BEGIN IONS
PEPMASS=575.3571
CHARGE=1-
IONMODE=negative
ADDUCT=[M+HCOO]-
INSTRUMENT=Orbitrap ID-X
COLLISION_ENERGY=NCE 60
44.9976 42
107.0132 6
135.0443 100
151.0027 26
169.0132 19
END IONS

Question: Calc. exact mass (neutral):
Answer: 530.3607
Question: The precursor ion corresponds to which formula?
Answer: C33H51O8-
Question: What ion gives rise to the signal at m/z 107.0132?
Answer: C6H3O2-
Question: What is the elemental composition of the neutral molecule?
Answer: C32H50O6
Question: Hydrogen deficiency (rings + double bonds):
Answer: 8
Question: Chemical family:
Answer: Lipids and lipid-like molecules / Prenol lipids
Question: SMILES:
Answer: O=C1CCC2(C)C(CCC3(C)C2C(O)CC2=C4C(C)CC(C(OC(C)=O)C(C)(C)O)OC4CC23C)C1(C)C
Question: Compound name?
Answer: Alisol F 24-acetate
